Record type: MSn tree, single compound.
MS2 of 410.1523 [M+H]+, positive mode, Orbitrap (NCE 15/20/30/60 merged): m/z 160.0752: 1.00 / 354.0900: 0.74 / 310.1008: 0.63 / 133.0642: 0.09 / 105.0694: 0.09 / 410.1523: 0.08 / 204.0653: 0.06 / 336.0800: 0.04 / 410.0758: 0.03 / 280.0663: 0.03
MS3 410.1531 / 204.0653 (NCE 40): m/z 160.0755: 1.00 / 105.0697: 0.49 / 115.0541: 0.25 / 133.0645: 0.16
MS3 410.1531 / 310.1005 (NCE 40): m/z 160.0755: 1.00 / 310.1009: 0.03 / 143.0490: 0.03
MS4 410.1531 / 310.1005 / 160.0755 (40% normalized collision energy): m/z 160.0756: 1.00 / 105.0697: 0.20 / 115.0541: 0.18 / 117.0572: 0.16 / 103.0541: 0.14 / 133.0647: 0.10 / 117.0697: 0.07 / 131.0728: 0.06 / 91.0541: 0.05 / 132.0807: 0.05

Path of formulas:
C22H24N3O3S+, minus C11H14N2S gives C11H10NO3+
C22H24N3O3S+, minus C5H8O2 gives C17H16N3OS+, minus C7H6N2S gives C10H10NO+
{"formula": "C22H23N3O3S", "smiles": "CC(C)(C)OC(=O)N1CCc2cccc(C(=O)Nc3nc4ccccc4s3)c2C1"}
